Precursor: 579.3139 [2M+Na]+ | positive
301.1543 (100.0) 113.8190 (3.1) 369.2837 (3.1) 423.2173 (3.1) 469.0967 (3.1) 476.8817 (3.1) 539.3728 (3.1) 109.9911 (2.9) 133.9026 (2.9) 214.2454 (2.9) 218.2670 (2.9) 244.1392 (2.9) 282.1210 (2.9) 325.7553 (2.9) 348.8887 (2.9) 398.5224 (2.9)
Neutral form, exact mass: 278.1630
Anyone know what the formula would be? C15H22N2O3
Which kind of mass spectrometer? Bruker timsTOF Pro 2
Which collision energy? 20/40/60 eV combined
Collision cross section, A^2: 234.1
